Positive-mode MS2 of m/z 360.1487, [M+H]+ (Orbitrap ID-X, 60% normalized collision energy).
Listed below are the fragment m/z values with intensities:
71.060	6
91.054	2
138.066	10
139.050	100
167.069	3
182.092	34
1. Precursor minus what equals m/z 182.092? C9H10N2S
2. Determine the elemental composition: C17H21N5O2S
3. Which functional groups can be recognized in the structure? amide; methoxy; thiophene; pyrazole
4. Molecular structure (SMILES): COc1nn(C)cc1C(=O)NCCn1nc(C)c(-c2cccs2)c1C
